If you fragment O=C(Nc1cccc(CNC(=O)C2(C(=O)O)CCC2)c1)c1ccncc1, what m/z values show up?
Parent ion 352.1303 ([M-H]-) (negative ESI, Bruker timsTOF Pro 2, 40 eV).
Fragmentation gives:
78.035 0.18 "C5H4N-" / 118.030 0.06 "C7H4NO-" / 145.040 0.03 "C8H5N2O-" / 201.067 0.46 "C11H9N2O2-" / 226.098 0.39 "C13H12N3O-" / 229.098 1.00 "C13H13N2O2-" / 280.109 0.74 "C16H14N3O2-" / 308.140 0.44 "C18H18N3O2-"
